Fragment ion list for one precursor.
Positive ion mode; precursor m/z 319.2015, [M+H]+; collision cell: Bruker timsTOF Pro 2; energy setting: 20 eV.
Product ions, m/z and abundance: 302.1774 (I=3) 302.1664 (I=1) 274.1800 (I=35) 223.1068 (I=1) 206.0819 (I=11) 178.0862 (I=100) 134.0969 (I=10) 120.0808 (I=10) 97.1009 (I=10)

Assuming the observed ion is [M+H]+, M is 319.2015 - 1.0073 = 318.1942 Da.
We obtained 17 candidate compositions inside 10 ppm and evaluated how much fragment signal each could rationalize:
C18H26N2O3 -0.4 ppm, 100%
C11H26N8OS -2.5 ppm, 99%
C12H27N6O2P +2.9 ppm, 99%
C16H25F3N2O +7.3 ppm, 98%
C14H22N8O +8.1 ppm, 92%
Tie-break: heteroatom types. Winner C18H26N2O3 (-0.4 ppm, RDBE 7); runner-up C11H26N8OS needs more element kinds.
Candidate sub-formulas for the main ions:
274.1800 C17H24NO2+, loss of formamide (or NH3 + CO) (CH3NO)
206.0819 C11H12NO3+, loss of C7H15N
178.0862 C10H12NO2+, loss of C8H15NO
134.0969 C9H12N+, loss of C9H15NO3
120.0808 C8H10N+, loss of C10H17NO3; phenylalanine immonium
97.1009 C7H13+, loss of C11H14N2O3
Taken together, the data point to 2-{2-[(3-methylcyclohexyl)oxy]acetamido}-3-phenylpropanamide (C18H26N2O3; CC1CCCC(OCC(=O)NC(Cc2ccccc2)C(N)=O)C1).
